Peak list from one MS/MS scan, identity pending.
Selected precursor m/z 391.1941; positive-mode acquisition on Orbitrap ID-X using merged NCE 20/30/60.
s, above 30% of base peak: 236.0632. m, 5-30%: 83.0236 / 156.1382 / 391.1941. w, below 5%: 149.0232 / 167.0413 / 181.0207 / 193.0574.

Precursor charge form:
[M+H]+
m/z 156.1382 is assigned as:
C9H18NO+
Identify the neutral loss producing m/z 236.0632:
C9H17NO
What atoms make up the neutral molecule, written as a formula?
C20H24F2N4O2
Does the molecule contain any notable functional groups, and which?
urea, benzene ring, piperidine, pyrazole, aryl fluoride
What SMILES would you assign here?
Cn1nc(-c2ccc(F)cc2F)cc1NC(=O)N1CCCC2(CCOCC2)C1
